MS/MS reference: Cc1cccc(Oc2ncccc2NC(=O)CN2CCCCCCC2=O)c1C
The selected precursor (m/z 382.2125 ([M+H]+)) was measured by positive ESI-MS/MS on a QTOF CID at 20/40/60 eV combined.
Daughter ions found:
STRONG [over 30%] | 168.1026 140.1074 112.1123
MEDIUM [5 to 30%] | 382.2130 215.1181 96.0810
WEAK [up to 5%] | 83.0853 81.0698 95.0855 81.0445
CCS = 195.4
